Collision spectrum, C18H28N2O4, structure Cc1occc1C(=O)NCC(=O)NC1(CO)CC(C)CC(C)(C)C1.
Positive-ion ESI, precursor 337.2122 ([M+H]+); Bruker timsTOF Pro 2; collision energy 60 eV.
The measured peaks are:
DOMINANT:
109.0286 [C6H5O2+]
INTERMEDIATE:
67.0538 [C5H7+] 81.0692 [C6H9+] 93.0701 [C7H9+] 95.0856 [C7H11+]
MINOR:
79.0543 [C6H7+] 154.0790 181.0655
Collision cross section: 178.5
